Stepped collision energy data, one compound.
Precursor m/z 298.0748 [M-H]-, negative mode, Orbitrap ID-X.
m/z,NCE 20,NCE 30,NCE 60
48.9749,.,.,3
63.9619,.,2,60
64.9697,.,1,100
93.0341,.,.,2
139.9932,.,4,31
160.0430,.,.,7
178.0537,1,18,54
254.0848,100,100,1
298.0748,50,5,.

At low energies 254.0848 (C12H16NO3S-) dominates the spectrum; 64.9697 (HO2S-) does so at high energies.
Major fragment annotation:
254.0848 C12H16NO3S-, 178.0537 C6H12NO3S-, 139.9932 C6H4O2S-, 64.9697 HO2S-, 63.9619 O2S-
What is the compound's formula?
C13H17NO5S
Give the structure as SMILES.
O=C(O)c1ccc(S(=O)(=O)NCC2CCOCC2)cc1
